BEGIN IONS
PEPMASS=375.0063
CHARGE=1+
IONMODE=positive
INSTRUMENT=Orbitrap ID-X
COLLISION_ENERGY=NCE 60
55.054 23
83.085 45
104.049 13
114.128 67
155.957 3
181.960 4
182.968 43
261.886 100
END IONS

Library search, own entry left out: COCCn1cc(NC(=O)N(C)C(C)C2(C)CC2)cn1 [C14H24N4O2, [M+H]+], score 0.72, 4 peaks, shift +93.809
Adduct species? [M+H]+
So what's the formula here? C14H20Br2N2
Ontology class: Benzenoids > Benzene and substituted derivatives > Phenylmethylamines
Record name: bromhexine
What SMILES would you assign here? C1CCC(N(C)Cc2cc(Br)cc(Br)c2N)CC1
